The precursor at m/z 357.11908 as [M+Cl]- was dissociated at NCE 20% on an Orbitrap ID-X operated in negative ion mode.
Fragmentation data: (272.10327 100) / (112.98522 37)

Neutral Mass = 322.1493
Precursor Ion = C17H20ClF2N2O2-
Formula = C17H20F2N2O2
Rdbe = 8
Groups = amide, benzene ring
Smiles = NC(=O)c1cccc2c1CCCN2C(=O)C1CCC(F)(F)CC1
